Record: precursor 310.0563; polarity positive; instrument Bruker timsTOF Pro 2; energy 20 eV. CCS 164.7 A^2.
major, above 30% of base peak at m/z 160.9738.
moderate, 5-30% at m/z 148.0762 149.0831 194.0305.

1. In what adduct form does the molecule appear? [M+H-CH3OH]+
2. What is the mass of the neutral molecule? 341.0756
3. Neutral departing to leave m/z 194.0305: C8H4O
4. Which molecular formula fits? C15H19NO4S2
5. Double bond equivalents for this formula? 7
6. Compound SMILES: COCC(NS(=O)(=O)c1sccc1C)c1cccc(OC)c1
7. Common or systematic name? N-[2-methoxy-1-(3-methoxyphenyl)ethyl]-3-methylthiophene-2-sulfonamide
